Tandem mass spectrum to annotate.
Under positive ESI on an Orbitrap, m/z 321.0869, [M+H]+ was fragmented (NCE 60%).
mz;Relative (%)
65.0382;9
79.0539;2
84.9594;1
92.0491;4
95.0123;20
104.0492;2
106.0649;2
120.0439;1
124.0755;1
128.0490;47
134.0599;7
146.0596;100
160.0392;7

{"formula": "C18H12N2O4", "smiles": "O=C(OCc1cc(-c2ccco2)on1)c1ccc2ccccc2n1"}
